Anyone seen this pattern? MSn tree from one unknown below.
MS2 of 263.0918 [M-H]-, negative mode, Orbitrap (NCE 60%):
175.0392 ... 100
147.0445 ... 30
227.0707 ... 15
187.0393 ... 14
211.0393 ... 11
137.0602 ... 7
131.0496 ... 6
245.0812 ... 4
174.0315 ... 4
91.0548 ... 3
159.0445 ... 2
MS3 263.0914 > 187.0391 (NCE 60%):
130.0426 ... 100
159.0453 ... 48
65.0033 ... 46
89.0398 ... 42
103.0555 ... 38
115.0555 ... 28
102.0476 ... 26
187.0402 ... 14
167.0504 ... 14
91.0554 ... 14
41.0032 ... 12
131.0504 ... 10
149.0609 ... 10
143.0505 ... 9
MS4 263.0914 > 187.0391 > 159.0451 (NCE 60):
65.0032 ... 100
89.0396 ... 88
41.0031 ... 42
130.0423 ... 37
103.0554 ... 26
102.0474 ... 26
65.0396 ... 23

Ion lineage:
C14H15O5- -(C3H8O2)-> C11H7O3- -(CO)-> C10H7O2-
Q: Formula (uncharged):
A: C14H16O5
Q: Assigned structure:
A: CC(C)(O)C(O)Cc1cc2ccc(=O)oc2cc1O
Q: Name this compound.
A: (+)-Peusedanol
Q: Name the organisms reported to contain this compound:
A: Peucedanum japonicum
